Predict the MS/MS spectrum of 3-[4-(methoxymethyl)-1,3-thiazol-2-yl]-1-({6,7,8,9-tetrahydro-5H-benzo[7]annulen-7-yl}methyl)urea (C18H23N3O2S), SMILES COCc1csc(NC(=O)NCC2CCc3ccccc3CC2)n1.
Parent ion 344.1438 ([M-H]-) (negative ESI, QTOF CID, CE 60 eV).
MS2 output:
77.0140	17
83.9914	53
95.0251	90
97.9943	12
111.0019	100
113.0178	4
128.0051	4
143.0275	8
Collision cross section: 193.9
